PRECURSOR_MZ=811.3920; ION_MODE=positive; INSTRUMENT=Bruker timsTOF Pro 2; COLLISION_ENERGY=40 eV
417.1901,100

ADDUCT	[2M+Na]+
FORMULA	C22H26N4O3
